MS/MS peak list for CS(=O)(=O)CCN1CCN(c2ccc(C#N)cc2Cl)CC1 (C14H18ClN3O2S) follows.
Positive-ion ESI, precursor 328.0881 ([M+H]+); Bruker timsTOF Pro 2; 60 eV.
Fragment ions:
|Ion m/z|I(rel)|label|
|---|---|---|
|100.019|57|C7H2N+|
|116.050|68|C8H6N+|
|135.995|175|C7H3ClN+|
|142.053|57|C9H6N2+|
|143.061|286|C9H7N2+|
|155.061|136|C10H7N2+|
|156.063|86||
|163.006|999|C8H4ClN2+|
|179.037|624|C9H8ClN2+|
|191.038|156|C10H8ClN2+|
|204.033|130|C10H7ClN3+|
|219.056|148||
CCS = 179.8
